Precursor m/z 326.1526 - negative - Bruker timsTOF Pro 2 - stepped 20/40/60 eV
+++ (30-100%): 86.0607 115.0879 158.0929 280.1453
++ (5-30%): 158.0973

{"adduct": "[M+HCOO]-", "candidate_formulas": "C14H20FN3O2 (+1.6 ppm), C11H21F2N3O3 (-2.5 ppm), C9H21ClFN7 (+4.6 ppm), C9H23N5O3S (+8.0 ppm); 12 CHNOPSFCl formulas within 10 ppm", "formula": "C14H20FN3O2", "fragments": "280.1453 C14H19FN3O2-; 158.0929 C6H12N3O2-; 115.0879 C5H11N2O-", "neutral_losses": "CH2O2 (formic acid from the adduct) to 280.1453", "smiles": "CC(C)(CNC(=O)NCCc1cccc(F)c1)C(N)=O"}
